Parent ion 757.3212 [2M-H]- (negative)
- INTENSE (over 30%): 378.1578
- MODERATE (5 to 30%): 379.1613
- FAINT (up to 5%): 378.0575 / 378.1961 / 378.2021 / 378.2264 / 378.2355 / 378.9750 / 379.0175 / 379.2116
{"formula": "C20H21N5O3", "instrument": "Bruker timsTOF Pro 2", "collision_energy": "20 eV", "ccs": "276.1"}
